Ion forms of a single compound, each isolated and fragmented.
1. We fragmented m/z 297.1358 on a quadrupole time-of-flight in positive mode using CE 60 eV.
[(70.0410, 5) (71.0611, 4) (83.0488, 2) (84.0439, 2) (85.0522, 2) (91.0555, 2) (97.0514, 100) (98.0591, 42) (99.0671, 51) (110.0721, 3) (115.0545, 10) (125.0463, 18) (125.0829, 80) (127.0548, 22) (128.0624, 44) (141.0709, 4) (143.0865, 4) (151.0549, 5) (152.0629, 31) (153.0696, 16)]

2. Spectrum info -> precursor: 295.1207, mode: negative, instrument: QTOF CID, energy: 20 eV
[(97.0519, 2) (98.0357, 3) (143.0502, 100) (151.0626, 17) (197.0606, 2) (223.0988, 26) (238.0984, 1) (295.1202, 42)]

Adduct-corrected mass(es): 296.1285 from 297.1358 as [M+H]+; 296.1280 from 295.1207 as [M-H]-.
FORMULA	C16H16N4O2
FRAGMENTS	from the [M-H]- precursor, 223.0988 C13H11N4-; 151.0626 C6H7N4O-; 143.0502 C10H7O-
SMILES	CC(Oc1cccc2ccccc12)C(=O)Nc1ncnn1C
NAME	N-(1-methyl-1H-1,2,4-triazol-5-yl)-2-(naphthalen-1-yloxy)propanamide
